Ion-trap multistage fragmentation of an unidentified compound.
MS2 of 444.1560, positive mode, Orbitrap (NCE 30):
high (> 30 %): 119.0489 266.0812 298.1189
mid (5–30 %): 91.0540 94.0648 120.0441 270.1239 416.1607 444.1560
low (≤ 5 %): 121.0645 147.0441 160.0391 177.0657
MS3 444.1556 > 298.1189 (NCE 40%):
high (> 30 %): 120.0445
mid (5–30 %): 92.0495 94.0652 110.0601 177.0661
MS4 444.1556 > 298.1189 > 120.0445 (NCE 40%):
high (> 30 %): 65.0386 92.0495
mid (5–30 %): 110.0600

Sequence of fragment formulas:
C25H22N3O5+ -(C9H6O2)-> C16H16N3O3+ -(C9H10N2O2)-> C7H6NO+
ADDUCT: [M+H]+
FORMULA: C25H21N3O5
SMILES: C1(C(=O)Nc2cccc(C(=O)Nc3ccc4c(c3)NC(=O)C(C)O4)c2)Cc2ccccc2O1
